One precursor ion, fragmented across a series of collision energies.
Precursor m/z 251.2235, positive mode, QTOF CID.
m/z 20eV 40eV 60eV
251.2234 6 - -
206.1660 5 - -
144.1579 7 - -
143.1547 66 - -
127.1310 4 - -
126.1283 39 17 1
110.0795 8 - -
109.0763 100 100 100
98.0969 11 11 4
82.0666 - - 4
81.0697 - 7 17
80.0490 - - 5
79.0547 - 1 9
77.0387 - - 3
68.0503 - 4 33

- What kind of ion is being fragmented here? [M+H]+
- Provide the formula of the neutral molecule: C14H26N4
- SMILES: Cc1n[nH]c(C)c1CNCC1(N(C)C)CCCC1
- Putative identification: 1-({[(3,5-dimethyl-1H-pyrazol-4-yl)methyl]amino}methyl)-N,N-dimethylcyclopentan-1-amine
